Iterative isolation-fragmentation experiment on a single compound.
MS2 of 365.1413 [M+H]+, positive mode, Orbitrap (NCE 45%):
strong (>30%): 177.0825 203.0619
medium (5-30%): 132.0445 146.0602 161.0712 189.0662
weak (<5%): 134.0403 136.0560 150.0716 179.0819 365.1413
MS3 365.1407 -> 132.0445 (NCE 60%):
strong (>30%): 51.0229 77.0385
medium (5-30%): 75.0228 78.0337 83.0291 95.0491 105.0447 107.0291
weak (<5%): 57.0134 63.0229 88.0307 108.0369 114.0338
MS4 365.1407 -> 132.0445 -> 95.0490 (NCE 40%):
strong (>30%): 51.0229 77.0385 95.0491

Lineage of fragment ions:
C20H18FN4O2+ -(C12H12FN3O)-> C8H6NO+
Based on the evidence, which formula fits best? C20H17FN4O2
Structure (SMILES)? Cn1nc(-c2ccc(F)cc2)cc1C(=O)Nc1ccc2c(c1)C(=O)NCC2
